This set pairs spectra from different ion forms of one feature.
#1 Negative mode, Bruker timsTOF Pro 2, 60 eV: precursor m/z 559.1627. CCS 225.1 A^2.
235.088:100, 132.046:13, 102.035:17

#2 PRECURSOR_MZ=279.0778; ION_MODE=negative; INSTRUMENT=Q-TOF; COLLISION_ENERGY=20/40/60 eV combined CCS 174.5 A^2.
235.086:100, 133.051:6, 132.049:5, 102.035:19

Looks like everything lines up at 280.0850 from 559.1627 as [2M-H]-, 280.0851 from 279.0778 as [M-H]- neutral.
- Which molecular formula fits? C16H12N2O3
- MS2 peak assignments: from the [M-H]- precursor, 235.086 C15H11N2O-, 102.035 C7H4N-
- Write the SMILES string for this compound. OC(=O)Cc1cccc(NC(=O)c2cccc(C#N)c2)c1
- What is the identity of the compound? 2-[3-(3-cyanobenzamido)phenyl]acetic acid
